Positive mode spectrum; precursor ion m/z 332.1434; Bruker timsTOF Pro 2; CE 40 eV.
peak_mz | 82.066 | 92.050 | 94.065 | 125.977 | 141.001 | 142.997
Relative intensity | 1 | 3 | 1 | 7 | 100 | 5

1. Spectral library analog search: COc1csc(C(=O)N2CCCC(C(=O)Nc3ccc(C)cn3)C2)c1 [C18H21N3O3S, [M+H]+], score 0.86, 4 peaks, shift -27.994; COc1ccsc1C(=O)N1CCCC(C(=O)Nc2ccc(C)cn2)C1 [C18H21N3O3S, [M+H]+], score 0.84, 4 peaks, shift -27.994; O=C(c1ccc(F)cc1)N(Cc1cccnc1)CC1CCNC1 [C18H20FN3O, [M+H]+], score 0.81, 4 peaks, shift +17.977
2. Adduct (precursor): [M+H]+
3. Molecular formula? C17H21N3O2S
4. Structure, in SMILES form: COc1ccsc1C(=O)N(Cc1cccnc1)CC1CCNC1
